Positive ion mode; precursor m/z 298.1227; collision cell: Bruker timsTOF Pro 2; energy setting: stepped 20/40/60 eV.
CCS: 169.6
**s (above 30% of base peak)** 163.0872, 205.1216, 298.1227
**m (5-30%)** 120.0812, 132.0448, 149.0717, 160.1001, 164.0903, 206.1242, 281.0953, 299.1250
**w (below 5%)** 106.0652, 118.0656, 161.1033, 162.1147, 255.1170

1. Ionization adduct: [M+H]+
2. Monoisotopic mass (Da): 297.1147
3. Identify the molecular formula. C13H19N3O3S
4. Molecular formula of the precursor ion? C13H20N3O3S+
5. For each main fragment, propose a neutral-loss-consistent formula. 163.0872 C9H11N2O+; 160.1001 C10H12N2+; 120.0812 C8H10N+
6. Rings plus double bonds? 6
7. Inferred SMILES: CCS(=O)(=O)N1CCN(c2ccc(C(N)=O)cc2)CC1
